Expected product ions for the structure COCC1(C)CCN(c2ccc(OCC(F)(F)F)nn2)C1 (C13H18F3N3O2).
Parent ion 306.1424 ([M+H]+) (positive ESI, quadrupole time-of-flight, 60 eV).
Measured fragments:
Ion m/z  Abund  label
79.030  906  C4H3N2+
80.014  130  C4H2NO+
80.050  157  C5H6N+
94.040  143  C4H4N3+
106.041  196
106.066  114
111.042  192
120.056  154  C6H6N3+
122.035  999  C5H4N3O+
134.070  141  C7H8N3+
135.079  321
136.051  222
148.087  139  C8H10N3+
162.067  198  C8H8N3O+
176.082  220  C9H10N3O+
178.098  113  C9H12N3O+
186.048  140  C7H6F2N3O+
206.054  817  C7H7F3N3O+
218.054  165  C8H7F3N3O+
246.085  109  C10H11F3N3O+
